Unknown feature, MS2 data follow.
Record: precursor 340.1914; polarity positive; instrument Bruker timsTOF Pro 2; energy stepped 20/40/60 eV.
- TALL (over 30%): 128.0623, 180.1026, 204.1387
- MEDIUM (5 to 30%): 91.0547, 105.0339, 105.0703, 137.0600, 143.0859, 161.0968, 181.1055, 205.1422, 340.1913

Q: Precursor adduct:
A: [M+H]+
Q: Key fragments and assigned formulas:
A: 204.1387 C13H18NO+; 180.1026 C10H14NO2+; 128.0623 C10H8+
Q: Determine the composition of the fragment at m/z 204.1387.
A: C13H18NO+
Q: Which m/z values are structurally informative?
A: 91.0547 = benzyl/tropylium
Q: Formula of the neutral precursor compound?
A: C21H25NO3
Q: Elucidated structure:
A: COc1cccc2c1OCCN(C(=O)CCC(C)c1ccccc1)C2
